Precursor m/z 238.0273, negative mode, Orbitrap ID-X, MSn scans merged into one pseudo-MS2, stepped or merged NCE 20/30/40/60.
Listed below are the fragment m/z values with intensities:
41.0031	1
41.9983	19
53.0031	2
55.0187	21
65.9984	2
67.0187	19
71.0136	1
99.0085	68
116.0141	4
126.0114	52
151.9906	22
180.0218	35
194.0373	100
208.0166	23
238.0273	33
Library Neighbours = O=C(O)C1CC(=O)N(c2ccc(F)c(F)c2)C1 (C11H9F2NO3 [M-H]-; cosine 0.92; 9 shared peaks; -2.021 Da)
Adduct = [M-H]-
Formula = C11H10ClNO3
Precursor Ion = C11H9ClNO3-
Fragments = 208.0166 C10H7ClNO2-, 194.0373 C10H9ClNO-, 180.0218 C9H7ClNO-, 151.9906 C7H3ClNO-, 126.0114 C6H5ClN-, 99.0085 C4H3O3-, 67.0187 C4H3O-, 55.0187 C3H3O-
Diagnostic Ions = 41.9983 = cyanate
Smiles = O=C(O)C1CC(=O)N(c2ccc(Cl)cc2)C1
